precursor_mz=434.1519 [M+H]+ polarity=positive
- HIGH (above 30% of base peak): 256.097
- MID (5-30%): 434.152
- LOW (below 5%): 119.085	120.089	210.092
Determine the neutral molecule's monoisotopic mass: 433.1445. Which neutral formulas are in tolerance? C26H24ClNO3 (+0.4 ppm), C9H21F6N9O2S (+0.7 ppm), C17H28N3O6PS (+2.3 ppm), C21H24ClF4NO2 (+3.4 ppm); 103 CHNOPSFCl formulas within 5 ppm. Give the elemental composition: C26H24ClNO3. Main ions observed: 256.097 C15H14NO3+, 119.085 C9H11+. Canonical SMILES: c1(C=CC(=O)O)cnc2ccc(OC(C)c3c(Cl)cccc3C3CC3)cc2c1C1CC1. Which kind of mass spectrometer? Orbitrap ID-X. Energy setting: 20% (normalized).
